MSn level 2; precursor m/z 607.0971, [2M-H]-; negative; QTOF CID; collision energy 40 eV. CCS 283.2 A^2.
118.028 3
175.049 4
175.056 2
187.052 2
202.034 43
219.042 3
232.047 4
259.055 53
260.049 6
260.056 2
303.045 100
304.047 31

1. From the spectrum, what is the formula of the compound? C14H12N2O4S
2. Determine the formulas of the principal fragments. 303.045 C14H11N2O4S-; 202.034 C11H8NOS-
3. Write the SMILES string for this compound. N(C(=O)c1cccs1)c1ccc(C(=O)NCC(=O)O)cc1
